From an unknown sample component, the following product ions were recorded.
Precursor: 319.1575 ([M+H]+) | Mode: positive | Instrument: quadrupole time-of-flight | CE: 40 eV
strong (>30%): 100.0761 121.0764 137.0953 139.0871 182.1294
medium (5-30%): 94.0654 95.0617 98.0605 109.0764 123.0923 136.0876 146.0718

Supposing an [M+H]+ ion, M works out to 319.1575 - 1.0073 = 318.1502 Da.
10 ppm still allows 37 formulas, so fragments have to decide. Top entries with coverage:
C17H23N2O2P +1.6 ppm, 100%
C14H24FN2O3P -2.0 ppm, 100%
C16H19FN4O2 +3.2 ppm, 100%
C9H16F2N10O +8.1 ppm, 100%
Fragment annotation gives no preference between C16H19FN4O2 and C17H23N2O2P; C16H19FN4O2 is the formula (+3.2 ppm, RDBE 9).
So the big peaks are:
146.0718 C8H8N3+, loss of C8H12FNO2
139.0871 C7H11N2O+, loss of C9H9FN2O
121.0764 C7H9N2+, loss of C9H11FN2O2
109.0764 C6H9N2+, loss of C10H11FN2O2
100.0761 C5H10NO+, loss of C11H10FN3O; methylene-morpholinium
98.0605 C5H8NO+, loss of C11H12FN3O
94.0654 C6H8N+, loss of C10H12FN3O2
Assign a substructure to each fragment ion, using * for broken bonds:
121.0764 *CC(*)(C)c1cnn(C)c1
109.0764 *C(*)(C)c1cnn(C)c1
100.0761 *N1CCOC(*)(C)C1
98.0605 *N1CCOC(*)(C)C1
Structure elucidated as Cn1cc(C2(C)CN(C(=O)Nc3ccccc3F)CCO2)cn1; its formula is C16H19FN4O2.
